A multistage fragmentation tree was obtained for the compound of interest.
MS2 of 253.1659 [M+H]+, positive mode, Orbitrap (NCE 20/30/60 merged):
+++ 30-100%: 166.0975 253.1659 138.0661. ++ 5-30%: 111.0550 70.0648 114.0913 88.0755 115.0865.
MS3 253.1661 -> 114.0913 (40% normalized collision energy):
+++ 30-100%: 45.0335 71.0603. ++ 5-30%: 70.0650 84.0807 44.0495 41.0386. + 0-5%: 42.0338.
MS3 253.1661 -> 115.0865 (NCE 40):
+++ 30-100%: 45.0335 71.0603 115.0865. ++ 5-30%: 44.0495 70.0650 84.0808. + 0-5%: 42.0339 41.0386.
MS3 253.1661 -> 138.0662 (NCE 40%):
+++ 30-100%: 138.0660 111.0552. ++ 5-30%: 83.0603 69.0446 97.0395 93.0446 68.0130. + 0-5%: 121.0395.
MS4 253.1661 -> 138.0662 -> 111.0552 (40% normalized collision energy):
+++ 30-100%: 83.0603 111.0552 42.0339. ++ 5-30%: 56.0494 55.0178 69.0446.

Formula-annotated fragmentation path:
C12H21N4O2+ -(C6H9N3O)-> C6H12NO+
C12H21N4O2+ -(C7H10N2O)-> C5H11N2O+
C12H21N4O2+ -(C6H13NO)-> C6H8N3O+ -(CHN)-> C5H7N2O+
1. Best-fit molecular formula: C12H20N4O2
2. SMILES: CCn1ccnc(N2CCN(CCO)CC2)c1=O
